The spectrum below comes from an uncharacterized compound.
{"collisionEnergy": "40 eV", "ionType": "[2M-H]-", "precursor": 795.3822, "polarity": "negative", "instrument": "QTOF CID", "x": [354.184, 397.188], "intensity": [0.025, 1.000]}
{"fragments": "397.188 C21H25N4O4-", "formula": "C21H26N4O4", "groups": "carboxylic acid; amide; benzene ring; piperidine; pyrazole", "smiles": "CC(C)(C)c1cc(C(=O)Nc2ccc(C(=O)N3CCC(C(=O)O)CC3)cc2)[nH]n1", "name": "1-[4-(3-tert-butyl-1H-pyrazole-5-amido)benzoyl]piperidine-4-carboxylic acid"}
